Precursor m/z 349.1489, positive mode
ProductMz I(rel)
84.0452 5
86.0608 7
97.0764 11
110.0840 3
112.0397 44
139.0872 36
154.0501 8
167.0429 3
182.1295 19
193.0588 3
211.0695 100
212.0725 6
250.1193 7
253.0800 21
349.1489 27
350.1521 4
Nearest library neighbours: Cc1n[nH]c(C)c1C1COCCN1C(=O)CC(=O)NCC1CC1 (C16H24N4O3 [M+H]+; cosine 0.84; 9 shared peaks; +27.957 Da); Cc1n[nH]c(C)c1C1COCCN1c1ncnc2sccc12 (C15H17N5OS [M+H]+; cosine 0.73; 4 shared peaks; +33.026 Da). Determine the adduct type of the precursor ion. [M+H]+. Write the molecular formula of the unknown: C14H19F3N4O3. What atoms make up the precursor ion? C14H20F3N4O3+. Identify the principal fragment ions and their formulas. 253.0800 C9H12F3N2O3+, 211.0695 C7H10F3N2O2+, 139.0872 C7H11N2O+, 112.0397 C5H6NO2+, 97.0764 C5H9N2+. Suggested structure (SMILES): Cc1n[nH]c(C)c1C1COCCN1C(=O)CC(=O)NCC(F)(F)F. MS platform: Bruker timsTOF Pro 2. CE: 20/40/60 eV combined. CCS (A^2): 172.1.
